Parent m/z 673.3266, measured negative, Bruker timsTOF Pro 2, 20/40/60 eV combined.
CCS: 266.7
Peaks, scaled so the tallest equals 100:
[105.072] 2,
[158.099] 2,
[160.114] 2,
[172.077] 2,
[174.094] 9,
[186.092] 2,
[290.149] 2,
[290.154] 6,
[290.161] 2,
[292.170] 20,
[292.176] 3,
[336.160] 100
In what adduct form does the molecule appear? [2M-H]-. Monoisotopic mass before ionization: 337.1678. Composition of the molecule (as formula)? C21H23NO3. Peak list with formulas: 336.160 C21H22NO3-; 292.170 C20H22NO-; 290.154 C20H20NO-; 174.094 C11H12NO-. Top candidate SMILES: c1(C2CCN(C(=O)c3ccc(C)c(C)c3)CC2)ccccc1C(=O)O. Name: 2-[1-(3,4-dimethylbenzoyl)piperidin-4-yl]benzoic acid.
